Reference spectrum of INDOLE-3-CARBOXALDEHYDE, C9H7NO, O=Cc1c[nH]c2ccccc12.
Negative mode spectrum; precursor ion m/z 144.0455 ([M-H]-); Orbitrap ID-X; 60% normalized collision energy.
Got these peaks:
144.0451 (100, C9H6NO-), 126.0345 (60, C9H4N-), 65.9981 (44), 116.0502 (40, C8H6N-), 115.0423 (22, C8H5N-), 114.0345 (21, C8H4N-), 142.0295 (17), 117.0342 (14)
